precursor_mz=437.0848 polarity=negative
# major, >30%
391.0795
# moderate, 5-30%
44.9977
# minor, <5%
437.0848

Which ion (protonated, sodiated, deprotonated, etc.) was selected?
[M+HCOO]-
Which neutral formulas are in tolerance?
C18H20N2O4S2 (+0.4 ppm), C18H12N6O5 (-0.8 ppm), C12H17ClF4N4O4 (-2.2 ppm), C19H19ClFN2O2P (+2.4 ppm), C10H20Cl2F2N8S (-2.8 ppm); 100 CHNOPSFCl formulas within 5 ppm
Predicted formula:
C18H20N2O4S2
Q: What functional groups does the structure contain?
amide, sulfone, benzene ring, piperidine, thiophene
Please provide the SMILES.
CS(=O)(=O)c1csc(C(=O)N2CCC(NC(=O)c3ccccc3)CC2)c1
MS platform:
Orbitrap ID-X
Collision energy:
NCE 15
